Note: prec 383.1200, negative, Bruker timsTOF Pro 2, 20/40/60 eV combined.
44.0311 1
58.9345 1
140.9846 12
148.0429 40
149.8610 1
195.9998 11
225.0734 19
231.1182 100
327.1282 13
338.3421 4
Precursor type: [M-H]-
MONOISOTOPIC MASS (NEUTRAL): 384.1274
Formula: C18H25ClN2O3S
Determine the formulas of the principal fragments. 327.1282 C16H24ClN2OS-, 148.0429 C5H10NO2S-
How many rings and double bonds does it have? 7
Q: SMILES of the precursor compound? O=C(Cc1ccccc1Cl)N1CCCC(S(=O)(=O)NC2CCCC2)C1
